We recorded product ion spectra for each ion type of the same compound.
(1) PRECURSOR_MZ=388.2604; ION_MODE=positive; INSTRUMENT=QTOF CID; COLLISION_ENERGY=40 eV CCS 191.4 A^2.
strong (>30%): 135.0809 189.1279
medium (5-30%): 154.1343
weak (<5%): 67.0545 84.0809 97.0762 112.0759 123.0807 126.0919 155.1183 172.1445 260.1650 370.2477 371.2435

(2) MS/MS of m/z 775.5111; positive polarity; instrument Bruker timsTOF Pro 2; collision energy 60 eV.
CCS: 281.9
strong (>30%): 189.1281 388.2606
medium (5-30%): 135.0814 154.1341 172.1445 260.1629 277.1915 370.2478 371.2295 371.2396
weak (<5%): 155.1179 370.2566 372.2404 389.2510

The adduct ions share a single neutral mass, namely 387.2531 from 388.2604 as [M+H]+; 387.2519 from 775.5111 as [2M+H]+.
{"formula": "C22H33N3O3", "fragments": "from the [M+H]+ precursor, 260.1650 C16H22NO2+, 189.1279 C13H17O+, 172.1445 C8H18N3O+, 154.1343 C8H16N3+, 135.0809 C9H11O+", "smiles": "COc1cc(C2(C(=O)N3CCCC(C(=O)NCCN)C3)CCCC2)ccc1C"}
